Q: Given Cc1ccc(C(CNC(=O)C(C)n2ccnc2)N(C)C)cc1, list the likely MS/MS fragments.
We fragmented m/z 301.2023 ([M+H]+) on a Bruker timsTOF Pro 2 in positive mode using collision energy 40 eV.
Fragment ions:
185.1071:25, 160.1122:14, 159.0804:12, 151.0746:27, 150.0667:7, 145.1018:15, 143.0855:12, 136.0508:10, 134.0964:20, 132.0810:22, 131.0848:30, 123.0794:11, 117.0703:12, 105.0700:34, 95.0605:100, 69.0446:22
CCS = 176.3
